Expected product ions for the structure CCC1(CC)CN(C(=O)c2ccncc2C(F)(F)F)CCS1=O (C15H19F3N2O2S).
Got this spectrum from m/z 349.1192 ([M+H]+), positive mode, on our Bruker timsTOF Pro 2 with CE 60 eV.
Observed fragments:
98.097   4 C6H12N+ | 128.031   8 C6H4F2N+ | 146.021   6 C6H3F3N+ | 147.029   25 | 148.037   100 C6H5F3N+ | 161.045   9 | 162.052   9 | 174.053   9
CCS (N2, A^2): 176.1
